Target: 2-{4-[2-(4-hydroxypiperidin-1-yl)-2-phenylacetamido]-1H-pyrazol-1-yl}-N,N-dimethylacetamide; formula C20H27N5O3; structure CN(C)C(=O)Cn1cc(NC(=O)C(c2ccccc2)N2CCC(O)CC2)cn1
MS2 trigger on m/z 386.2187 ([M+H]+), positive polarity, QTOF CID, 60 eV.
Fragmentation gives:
large (over 30%): m/z 91.0549 [C7H7+], 130.0654 [C9H8N+], 157.0763 [C10H9N2+], 184.0871 [C11H10N3+], 190.1230 [C12H16NO+]
medium (5 to 30%): m/z 118.0655 [C8H8N+], 183.0794 [C13H11O+], 212.0827 [C12H10N3O+]
